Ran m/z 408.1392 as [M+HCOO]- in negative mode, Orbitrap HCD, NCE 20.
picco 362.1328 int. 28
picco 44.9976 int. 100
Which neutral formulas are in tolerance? C21H21N3OS (+1.3 ppm), C10H18FN9O5 (-1.4 ppm), C19H26NO2PS (-3.3 ppm), C11H27FN3O5PS (+4.7 ppm); 41 CHNOPSFCl formulas within 5 ppm. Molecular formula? C21H21N3OS. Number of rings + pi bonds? 13. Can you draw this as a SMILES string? CCC(C(=O)Nc1cccc(-c2cn3c(n2)SCC3)c1)c1ccccc1.
